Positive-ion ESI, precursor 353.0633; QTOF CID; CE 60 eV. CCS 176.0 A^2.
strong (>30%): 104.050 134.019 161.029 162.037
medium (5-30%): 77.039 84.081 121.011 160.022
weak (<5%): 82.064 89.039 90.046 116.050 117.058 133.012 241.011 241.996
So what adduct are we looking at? [M+H]+. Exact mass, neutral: 352.0551. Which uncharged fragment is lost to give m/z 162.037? C6H9NO4S. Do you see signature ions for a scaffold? 84.081 = tetrahydropyridinium (piperidine type), 77.039 = phenyl. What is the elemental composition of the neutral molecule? C15H16N2O4S2. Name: 1-[(2-phenyl-1,3-thiazol-4-yl)sulfonyl]piperidine-2-carboxylic acid. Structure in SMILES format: O=C(O)C1CCCCN1S(=O)(=O)c1csc(-c2ccccc2)n1.
